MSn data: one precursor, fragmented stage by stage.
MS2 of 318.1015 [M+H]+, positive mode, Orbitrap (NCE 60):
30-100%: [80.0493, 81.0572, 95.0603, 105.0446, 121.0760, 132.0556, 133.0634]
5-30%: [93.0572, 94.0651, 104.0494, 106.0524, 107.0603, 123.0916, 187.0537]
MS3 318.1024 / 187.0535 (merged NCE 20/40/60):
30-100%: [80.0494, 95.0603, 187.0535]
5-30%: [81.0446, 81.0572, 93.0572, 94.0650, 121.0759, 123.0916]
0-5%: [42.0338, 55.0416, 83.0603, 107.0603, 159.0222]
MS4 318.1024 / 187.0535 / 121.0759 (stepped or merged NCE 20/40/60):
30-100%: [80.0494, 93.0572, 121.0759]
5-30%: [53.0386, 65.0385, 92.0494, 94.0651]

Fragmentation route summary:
C14H16N5O2S+, minus C7H5N3 gives C7H11N2O2S+, minus H2O2S gives C7H9N2+
Formula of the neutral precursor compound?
C14H15N5O2S
Best-matching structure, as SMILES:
Cn1nc(C2CC2)cc1S(=O)(=O)Nc1cccc2[nH]ncc12
